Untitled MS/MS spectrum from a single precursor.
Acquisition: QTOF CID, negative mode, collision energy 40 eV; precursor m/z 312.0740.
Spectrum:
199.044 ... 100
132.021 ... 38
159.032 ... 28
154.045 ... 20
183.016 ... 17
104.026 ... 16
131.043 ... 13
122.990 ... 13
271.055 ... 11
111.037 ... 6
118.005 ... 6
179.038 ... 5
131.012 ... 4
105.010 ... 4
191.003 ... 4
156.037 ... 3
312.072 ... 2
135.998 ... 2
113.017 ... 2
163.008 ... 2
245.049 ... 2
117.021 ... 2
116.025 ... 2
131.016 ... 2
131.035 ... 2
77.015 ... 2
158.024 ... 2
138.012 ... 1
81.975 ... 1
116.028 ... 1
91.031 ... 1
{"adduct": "[M-H]-", "neutral_mass": "313.0809", "precursor_ion": "C12H12F2N5OS-", "fragments": "132.021 C6H2N3O-; 131.043 C5H5F2N2-; 111.037 C5H4FN2-", "formula": "C12H13F2N5OS", "rdbe": "8", "groups": "amide, pyrazole", "smiles": "C(F)(F)c1c(C(=O)Nc2nc(C3(C)CC3)ns2)cnn1C"}
